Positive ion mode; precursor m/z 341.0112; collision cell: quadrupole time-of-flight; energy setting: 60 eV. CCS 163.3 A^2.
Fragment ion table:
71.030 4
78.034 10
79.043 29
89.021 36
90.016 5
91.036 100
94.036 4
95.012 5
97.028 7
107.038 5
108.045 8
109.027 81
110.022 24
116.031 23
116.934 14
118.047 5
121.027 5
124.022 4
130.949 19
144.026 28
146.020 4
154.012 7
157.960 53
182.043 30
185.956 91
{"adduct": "[M+H]+", "neutral_mass": "340.0034", "formula": "C11H12BrF3N2O2", "rdbe": "5", "smiles": "Cn1cc(Br)cc1C(=O)N1CCC(O)(C(F)(F)F)C1"}
